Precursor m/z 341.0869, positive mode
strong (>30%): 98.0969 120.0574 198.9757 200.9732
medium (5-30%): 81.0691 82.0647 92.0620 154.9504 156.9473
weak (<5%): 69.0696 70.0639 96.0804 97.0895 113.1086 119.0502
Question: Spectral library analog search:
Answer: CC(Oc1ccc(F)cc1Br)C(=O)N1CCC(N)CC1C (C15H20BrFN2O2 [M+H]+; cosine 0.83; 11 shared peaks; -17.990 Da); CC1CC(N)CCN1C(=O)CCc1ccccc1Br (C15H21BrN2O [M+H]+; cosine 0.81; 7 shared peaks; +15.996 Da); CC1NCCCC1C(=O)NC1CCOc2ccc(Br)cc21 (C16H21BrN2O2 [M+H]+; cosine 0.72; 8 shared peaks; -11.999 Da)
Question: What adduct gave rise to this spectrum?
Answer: [M+H]+
Question: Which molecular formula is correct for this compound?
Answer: C15H21BrN2O2
Question: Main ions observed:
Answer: 198.9757 C8H8BrO+; 154.9504 C6H4Br+; 120.0574 C8H8O+; 98.0969 C6H12N+; 92.0620 C7H8+
Question: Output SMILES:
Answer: CC(Oc1cccc(Br)c1)C(=O)N1CCC(N)CC1C
Question: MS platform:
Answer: Bruker timsTOF Pro 2
Question: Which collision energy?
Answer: 40 eV
Question: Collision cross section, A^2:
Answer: 167.5
